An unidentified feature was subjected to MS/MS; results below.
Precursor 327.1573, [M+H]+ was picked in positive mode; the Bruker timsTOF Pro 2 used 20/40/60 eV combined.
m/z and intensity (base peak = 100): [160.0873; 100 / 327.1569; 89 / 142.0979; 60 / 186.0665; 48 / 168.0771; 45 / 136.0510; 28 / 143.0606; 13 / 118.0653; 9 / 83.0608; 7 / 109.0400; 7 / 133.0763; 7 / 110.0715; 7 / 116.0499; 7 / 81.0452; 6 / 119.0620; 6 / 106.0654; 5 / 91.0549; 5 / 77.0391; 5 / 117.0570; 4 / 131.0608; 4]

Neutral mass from [M+H]+: 327.1573 - 1.0073 = 326.1500 Da.
Formula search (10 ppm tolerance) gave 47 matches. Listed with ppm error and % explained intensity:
C13H19FN6O3 -0.7 ppm, 87%
C14H23N4O3P -2.3 ppm, 87%
C16H18N6O2 +2.8 ppm, 98%
C11H19ClN10 +5.4 ppm, 84%
C13H22N6O2S -7.6 ppm, 86%
The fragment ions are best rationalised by C16H18N6O2 (delta +2.8 ppm, RDBE 11).
How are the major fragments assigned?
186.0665 C10H8N3O+, loss of C6H11N3O
168.0771 C7H10N3O2+, loss of C9H9N3
160.0873 C9H10N3+, loss of C7H9N3O2
143.0606 C9H7N2+, loss of C7H12N4O2
142.0979 C6H12N3O+, loss of C10H7N3O
136.0510 C6H6N3O+, loss of C10H13N3O
110.0715 C5H8N3+, loss of C11H11N3O2
109.0400 C5H5N2O+, loss of C11H14N4O
83.0608 C4H7N2+, loss of C12H12N4O2
These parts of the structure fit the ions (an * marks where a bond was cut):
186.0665 *C(=O)Nc1ccn(-c2ccccc2)n1
168.0771 *C(=O)Nc1cnn(CCOC)c1
160.0873 *Nc1ccn(-c2ccccc2)n1
143.0606 *c1ccn(-c2ccccc2)n1
These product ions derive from n1cc(NC(=O)Nc2ccn(-c3ccccc3)n2)cn1CCOC, molecular formula C16H18N6O2.
